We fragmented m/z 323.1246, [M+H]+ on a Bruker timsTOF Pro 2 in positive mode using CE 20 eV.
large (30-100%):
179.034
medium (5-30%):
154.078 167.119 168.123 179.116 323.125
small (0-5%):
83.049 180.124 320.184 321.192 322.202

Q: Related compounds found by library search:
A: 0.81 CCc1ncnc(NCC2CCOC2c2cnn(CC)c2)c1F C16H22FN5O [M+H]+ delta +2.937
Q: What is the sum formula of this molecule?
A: C15H18N2O6
Q: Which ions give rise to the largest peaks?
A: 179.034 C9H7O4+
Q: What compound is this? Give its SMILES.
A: CNC(=O)C1CN(C(=O)c2ccc(OCC(=O)O)cc2)CCO1
